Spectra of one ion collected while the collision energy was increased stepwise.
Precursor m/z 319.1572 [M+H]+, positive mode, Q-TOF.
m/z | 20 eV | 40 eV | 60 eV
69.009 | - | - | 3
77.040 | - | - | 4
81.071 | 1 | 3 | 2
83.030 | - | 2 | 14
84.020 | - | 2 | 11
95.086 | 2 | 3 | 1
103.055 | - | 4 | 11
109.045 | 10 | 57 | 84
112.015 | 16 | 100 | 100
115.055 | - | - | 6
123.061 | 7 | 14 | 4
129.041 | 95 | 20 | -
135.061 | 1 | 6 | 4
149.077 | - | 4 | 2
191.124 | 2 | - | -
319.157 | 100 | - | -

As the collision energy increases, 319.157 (C16H20FN4O2+) gives way to 112.015 (C3H2N3O2+) as the dominant ion.
Fragments: 129.041 C3H5N4O2+, 123.061 C8H8F+, 112.015 C3H2N3O2+, 109.045 C7H6F+, 84.020 C2H2N3O+
Formula: C16H19FN4O2
Smiles: n1c(C(=O)NCC2(c3cccc(F)c3)CCCCC2)[nH][nH]c1=O
Name: N-{[1-(3-fluorophenyl)cyclohexyl]methyl}-5-oxo-2,5-dihydro-1H-1,2,4-triazole-3-carboxamide
